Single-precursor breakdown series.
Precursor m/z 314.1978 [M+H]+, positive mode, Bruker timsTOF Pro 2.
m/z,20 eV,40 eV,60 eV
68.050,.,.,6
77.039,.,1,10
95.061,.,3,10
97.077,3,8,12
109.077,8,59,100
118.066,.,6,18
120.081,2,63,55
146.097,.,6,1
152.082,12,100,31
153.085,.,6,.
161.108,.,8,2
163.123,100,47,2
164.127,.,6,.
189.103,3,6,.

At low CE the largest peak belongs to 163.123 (C10H15N2+); by high CE, 109.077 (C6H9N2+) is largest.
- Note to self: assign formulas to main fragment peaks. 163.123 C10H15N2+, 152.082 C7H10N3O+, 120.081 C8H10N+, 118.066 C8H8N+, 109.077 C6H9N2+, 97.077 C5H9N2+, 77.039 C6H5+
- Anyone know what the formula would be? C17H23N5O
- Structure, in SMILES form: Cc1cc(CNC(=O)N2CCN(c3ccccc3)CC2)n(C)n1
